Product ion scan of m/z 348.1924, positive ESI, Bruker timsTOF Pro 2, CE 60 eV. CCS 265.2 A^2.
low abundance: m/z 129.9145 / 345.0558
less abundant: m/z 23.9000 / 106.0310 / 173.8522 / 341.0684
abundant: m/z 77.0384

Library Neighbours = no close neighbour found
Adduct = [M+H]+
Candidate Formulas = C15H26FN3O5 (-1.5 ppm), C18H25N3O4 (+1.8 ppm), C19H26FN3S (+5.7 ppm), C18H28ClF2NO (+6.8 ppm), C14H21N9O2 (+9.5 ppm); 34 CHNOPSFCl formulas within 10 ppm
Formula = C18H25N3O4
Smiles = C1(c2noc(C3CC(O)C(CNC(=O)CC4=CCOCC4)C3)n2)CC1
